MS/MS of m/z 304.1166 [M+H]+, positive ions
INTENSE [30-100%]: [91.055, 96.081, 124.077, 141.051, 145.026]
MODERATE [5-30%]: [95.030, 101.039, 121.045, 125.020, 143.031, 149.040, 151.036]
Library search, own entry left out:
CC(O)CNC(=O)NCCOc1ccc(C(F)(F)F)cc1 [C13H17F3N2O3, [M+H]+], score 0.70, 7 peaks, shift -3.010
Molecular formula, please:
C14H16F3NO3
Precursor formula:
C14H17F3NO3+
Annotated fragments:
145.026 C7H4F3+, 141.051 C8H7F2+, 96.081 C6H10N+
Lost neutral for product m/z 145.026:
C7H13NO3
Structure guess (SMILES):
O=C(NCCOc1cccc(C(F)(F)F)c1)C1(O)CCC1
MS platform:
Bruker timsTOF Pro 2
Energy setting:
60 eV
Collision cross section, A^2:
170.6
